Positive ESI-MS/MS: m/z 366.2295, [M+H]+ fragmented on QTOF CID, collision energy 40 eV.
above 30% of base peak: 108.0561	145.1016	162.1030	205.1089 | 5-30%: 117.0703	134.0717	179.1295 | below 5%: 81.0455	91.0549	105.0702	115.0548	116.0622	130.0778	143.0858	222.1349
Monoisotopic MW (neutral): 365.2216
Which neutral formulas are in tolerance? C18H36FNOS2 (0.0 ppm), C21H27N5O (+1.8 ppm), C16H27F4N5 (+5.4 ppm), C14H32N5O4P (+8.3 ppm); 24 CHNOPSFCl formulas within 10 ppm
Elemental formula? C21H27N5O
Peak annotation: 205.1089 C10H13N4O+; 162.1030 C9H12N3+; 145.1016 C11H13+
Which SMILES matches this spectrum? CC1CCC(NC(=O)NC2CCN(c3cccnn3)CC2)c2ccccc21
What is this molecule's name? 3-(4-methyl-1,2,3,4-tetrahydronaphthalen-1-yl)-1-[1-(pyridazin-3-yl)piperidin-4-yl]urea
